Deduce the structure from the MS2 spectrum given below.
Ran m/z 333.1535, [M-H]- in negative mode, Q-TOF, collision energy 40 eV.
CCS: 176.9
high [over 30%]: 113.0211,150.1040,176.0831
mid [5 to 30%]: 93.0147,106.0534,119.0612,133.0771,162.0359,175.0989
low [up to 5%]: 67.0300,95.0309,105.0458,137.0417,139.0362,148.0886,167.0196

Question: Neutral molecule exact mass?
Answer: 334.1605
Question: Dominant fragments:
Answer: 176.0831 C9H10N3O-; 175.0989 C9H11N4-; 162.0359 C9H5FNO-; 150.1040 C8H12N3-; 133.0771 C8H9N2-; 113.0211 C6H3F2-; 106.0534 C6H6N2-; 93.0147 C6H2F-
Question: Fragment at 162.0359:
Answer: C9H5FNO-
Question: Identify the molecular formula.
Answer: C17H20F2N4O
Question: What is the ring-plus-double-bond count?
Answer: 9
Question: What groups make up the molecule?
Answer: urea; benzene ring; piperidine; pyrazole; aryl fluoride
Question: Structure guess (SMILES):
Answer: CC(NC(=O)N1CCCCC1c1cn[nH]c1)c1cccc(F)c1F
